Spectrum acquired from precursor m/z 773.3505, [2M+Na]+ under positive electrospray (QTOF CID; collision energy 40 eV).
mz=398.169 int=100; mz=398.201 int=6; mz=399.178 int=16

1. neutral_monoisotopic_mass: 375.1794
2. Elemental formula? C19H25N3O5
3. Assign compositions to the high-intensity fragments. 398.169 C19H25N3NaO5+
